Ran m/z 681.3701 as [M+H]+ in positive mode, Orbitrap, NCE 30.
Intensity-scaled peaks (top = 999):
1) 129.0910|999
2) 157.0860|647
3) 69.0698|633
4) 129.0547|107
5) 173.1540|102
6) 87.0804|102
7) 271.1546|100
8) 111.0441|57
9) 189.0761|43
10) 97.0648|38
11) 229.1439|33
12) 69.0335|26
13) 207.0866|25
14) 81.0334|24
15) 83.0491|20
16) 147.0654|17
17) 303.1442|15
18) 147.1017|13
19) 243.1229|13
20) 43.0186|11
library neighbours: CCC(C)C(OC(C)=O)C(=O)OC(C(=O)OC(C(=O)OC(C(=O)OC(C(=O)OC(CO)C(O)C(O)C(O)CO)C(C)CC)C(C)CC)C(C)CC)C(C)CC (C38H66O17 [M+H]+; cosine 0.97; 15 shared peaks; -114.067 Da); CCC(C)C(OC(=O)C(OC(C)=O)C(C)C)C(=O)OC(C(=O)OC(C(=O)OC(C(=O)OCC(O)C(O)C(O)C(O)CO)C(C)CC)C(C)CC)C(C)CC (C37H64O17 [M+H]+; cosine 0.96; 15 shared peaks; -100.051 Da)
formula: C32H56O15
fragments: 271.1546 C14H23O5+, 173.1540 C10H21O2+, 157.0860 C8H13O3+, 129.0910 C7H13O2+, 129.0547 C6H9O3+, 111.0441 C6H7O2+, 87.0804 C5H11O+, 69.0698 C5H9+
rdbe: 5
class: Organic acids and derivatives > Peptidomimetics > Depsipeptides
groups: ester, alcohol
smiles: CCC(C)C(OC(C)=O)C(=O)OC(C(=O)OC(C(=O)OC(C(=O)OCC(O)C(O)C(O)C(O)CO)C(C)CC)C(C)CC)C(C)CC
